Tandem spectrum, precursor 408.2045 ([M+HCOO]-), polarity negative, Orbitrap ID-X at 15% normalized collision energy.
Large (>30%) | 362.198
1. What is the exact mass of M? 363.2059
2. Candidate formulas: C21H25N5O (+1.1 ppm), C17H30FNO6 (+1.6 ppm), C10H28ClF2N9O (-2.9 ppm), C13H29F4N5S (-4.6 ppm), C16H25F4N5 (+4.6 ppm); 17 CHNOPSFCl formulas within 5 ppm
3. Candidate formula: C21H25N5O
4. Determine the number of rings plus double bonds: 12
5. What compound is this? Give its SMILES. O=C(Nc1ccc2[nH]ncc2c1)C1CCn2c(cnc2C2CCCCC2)C1
